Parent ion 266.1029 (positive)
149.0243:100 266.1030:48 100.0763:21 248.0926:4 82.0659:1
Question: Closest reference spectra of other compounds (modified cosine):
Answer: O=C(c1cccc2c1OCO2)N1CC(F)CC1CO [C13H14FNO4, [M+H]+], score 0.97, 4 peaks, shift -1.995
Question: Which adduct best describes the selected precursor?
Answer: [M+H]+
Question: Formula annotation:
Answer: C13H15NO5
Question: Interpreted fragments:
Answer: 248.0926 C13H14NO4+, 149.0243 C8H5O3+, 100.0763 C5H10NO+
Question: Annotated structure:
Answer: O=C(c1cccc2c1OCO2)N1CC(O)CC1CO
Question: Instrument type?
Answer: Bruker timsTOF Pro 2
Question: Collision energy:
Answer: 20 eV
Question: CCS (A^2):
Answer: 156.6
